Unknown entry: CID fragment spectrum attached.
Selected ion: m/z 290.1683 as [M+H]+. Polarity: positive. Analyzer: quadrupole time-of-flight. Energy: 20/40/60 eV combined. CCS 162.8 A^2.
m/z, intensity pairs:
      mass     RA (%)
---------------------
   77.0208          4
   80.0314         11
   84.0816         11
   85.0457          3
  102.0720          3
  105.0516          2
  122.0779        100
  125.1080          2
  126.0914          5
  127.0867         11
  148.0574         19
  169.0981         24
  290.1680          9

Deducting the [M+H]+ adduct from the precursor gives 290.1683 - 1.0073 = 289.1610 Da.
Exam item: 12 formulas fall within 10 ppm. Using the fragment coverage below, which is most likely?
C10H22F3N3O3 -1.0 ppm, 64%
C13H21F2N3O2 +2.9 ppm, 85%
C8H22ClF2N7 +5.9 ppm, 51%
C8H19F4N7 -9.6 ppm, 54%
Assigned: C13H21F2N3O2; ppm error +2.9; rings + double bonds 4.
Subformula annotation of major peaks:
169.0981 C8H13N2O2+, loss of C5H9F2N
148.0574 C6H8F2NO+, loss of C7H14N2O
127.0867 C6H11N2O+, loss of C7H11F2NO
126.0914 C7H12NO+, loss of C6H10F2N2O
122.0779 C5H10F2N+, loss of C8H12N2O2
84.0816 C5H10N+, loss of C8H12F2N2O2; tetrahydropyridinium (piperidine type)
80.0314 C2H4F2N+, loss of C11H18N2O2
77.0208 C3H3F2+, loss of C10H19N3O2
Answer: C13H21F2N3O2, CC(=O)N1CCC(NC(=O)N2CCCC2C(F)F)CC1
Stereo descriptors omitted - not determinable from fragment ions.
